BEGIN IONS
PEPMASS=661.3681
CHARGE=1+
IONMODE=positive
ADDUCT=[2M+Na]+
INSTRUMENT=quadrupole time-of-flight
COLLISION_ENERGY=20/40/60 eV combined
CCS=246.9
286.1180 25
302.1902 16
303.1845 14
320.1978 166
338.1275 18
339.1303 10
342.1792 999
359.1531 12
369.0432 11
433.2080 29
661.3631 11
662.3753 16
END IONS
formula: C17H25N3O3
precursor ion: C34H50N6NaO6+
fragments: 342.1792 C17H25N3NaO3+
smiles: CC(C)(C(=O)NC1CCCn2nc(C(=O)O)cc21)C1CCCC1
